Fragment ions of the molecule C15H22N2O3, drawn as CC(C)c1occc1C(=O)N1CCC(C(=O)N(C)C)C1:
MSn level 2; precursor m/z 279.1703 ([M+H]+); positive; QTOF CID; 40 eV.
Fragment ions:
79.0554 = 8 <C6H7+>
81.0711 = 10 <C6H9+>
91.0552 = 5 <C7H7+>
109.0294 = 4 <C6H5O2+>
109.0658 = 6 <C7H9O+>
119.0496 = 3 <C8H7O+>
122.0372 = 5 <C7H6O2+>
137.0607 = 100 <C8H9O2+>
CCS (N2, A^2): 163.3
